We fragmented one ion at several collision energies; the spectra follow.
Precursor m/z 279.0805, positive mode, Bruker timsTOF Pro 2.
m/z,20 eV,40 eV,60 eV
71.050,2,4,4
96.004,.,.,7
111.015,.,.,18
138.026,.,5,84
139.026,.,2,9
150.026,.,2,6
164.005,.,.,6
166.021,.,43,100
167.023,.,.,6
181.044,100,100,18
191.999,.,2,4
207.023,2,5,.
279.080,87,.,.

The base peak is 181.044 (C8H9N2OS+) when the collision energy is low and 166.021 (C7H6N2OS+) when it is high.
1. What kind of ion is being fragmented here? [M+H]+
2. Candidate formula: C13H14N2O3S
3. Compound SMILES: COc1ccc2nc(NC(=O)C3CCCO3)sc2c1
